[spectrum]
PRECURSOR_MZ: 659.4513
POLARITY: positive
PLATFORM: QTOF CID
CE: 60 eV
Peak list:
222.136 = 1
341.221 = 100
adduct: [2M+Na]+
neutral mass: 318.2307
formula: C19H30N2O2
fragments: 341.221 C19H30N2NaO2+
smiles: CC(NC(=O)CCNC(=O)C(C)(C)C)C(C)(C)c1ccccc1
